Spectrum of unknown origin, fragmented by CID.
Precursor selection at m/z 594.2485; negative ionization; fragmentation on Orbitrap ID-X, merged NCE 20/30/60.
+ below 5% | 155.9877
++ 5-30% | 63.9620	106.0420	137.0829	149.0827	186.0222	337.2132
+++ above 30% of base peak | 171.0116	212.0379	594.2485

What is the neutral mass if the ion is [M-H]-? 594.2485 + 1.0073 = 595.2558 Da.
229 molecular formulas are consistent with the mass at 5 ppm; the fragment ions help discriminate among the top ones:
C28H40F2N5O3PS 0.0 ppm, 100%
C23H42ClN7O7S +0.5 ppm, 100%
C22H42N7O8PS +0.8 ppm, 100%
C29H37N7O5S -3.2 ppm, 100%
Rather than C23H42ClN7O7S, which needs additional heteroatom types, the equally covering C29H37N7O5S is selected (-3.2 ppm, RDBE 15).
Product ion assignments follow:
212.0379 C9H10NO3S-, loss of C20H26N6O2
186.0222 C7H8NO3S-, loss of C22H28N6O2
171.0116 C7H7O3S-, loss of C22H29N7O2
137.0829 C6H9N4-, loss of C23H27N3O5S
63.9620 O2S-, loss of C29H36N7O3
Fragment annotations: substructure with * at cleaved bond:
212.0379 *CC(*)NS(=O)(=O)c1ccc(OC)cc1
186.0222 *NS(=O)(=O)c1ccc(OC)cc1
171.0116 *S(=O)(=O)c1ccc(OC)cc1
To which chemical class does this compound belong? Organoheterocyclic compounds > Diazanaphthalenes
Compound: COc1ccc(S(=O)(=O)NC(CNc2nc(C)nc(N3CCC(c4ccc5c(n4)NCCC5)CC3)c2C)C(=O)O)cc1; Formula: C29H37N7O5S
